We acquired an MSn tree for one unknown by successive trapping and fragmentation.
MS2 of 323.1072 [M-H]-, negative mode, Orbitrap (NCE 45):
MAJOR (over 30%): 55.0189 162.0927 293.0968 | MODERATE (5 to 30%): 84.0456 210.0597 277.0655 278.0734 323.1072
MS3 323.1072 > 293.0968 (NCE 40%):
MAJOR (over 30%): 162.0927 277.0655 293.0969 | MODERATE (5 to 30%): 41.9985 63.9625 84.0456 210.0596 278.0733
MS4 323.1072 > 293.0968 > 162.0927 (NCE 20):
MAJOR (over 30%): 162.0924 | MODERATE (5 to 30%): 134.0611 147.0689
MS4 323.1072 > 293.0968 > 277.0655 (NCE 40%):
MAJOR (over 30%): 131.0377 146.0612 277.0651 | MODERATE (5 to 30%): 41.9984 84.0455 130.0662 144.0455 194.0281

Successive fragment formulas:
C15H19N2O4S- -(CH2O)-> C14H17N2O3S- -(CH4)-> C13H13N2O3S-
{"formula": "C15H20N2O4S", "smiles": "c12ccc(S(=O)(=O)NC(=O)C3(C)COC3)cc1N(C)CCC2"}
